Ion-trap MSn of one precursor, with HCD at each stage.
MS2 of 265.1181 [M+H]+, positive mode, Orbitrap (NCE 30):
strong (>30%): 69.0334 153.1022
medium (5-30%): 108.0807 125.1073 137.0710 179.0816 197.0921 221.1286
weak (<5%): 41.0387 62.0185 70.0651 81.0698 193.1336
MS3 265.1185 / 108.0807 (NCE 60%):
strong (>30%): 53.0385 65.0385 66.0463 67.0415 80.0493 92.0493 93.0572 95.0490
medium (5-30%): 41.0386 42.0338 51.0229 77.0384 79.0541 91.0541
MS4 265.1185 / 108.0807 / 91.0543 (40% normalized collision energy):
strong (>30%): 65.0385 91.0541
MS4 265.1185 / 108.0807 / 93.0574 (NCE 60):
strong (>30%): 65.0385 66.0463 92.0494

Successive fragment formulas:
C13H17N2O4+, minus C6H7NO4 gives C7H10N+, minus H3N gives C7H7+
C13H17N2O4+, minus C6H7NO4 gives C7H10N+, minus CH3 gives C6H7N+
1. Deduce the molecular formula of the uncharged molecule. C13H16N2O4
2. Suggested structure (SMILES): C1CCN(C(=O)C2CC2)CC1c1ocnc1C(=O)O
